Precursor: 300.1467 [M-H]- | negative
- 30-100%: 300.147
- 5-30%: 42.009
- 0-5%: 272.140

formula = C15H19N5O2
smiles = C1(c2nn[nH]n2)CCN(C(=O)c2ccc(OC(C)C)cc2)C1
instrument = Orbitrap ID-X
collision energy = NCE 20%
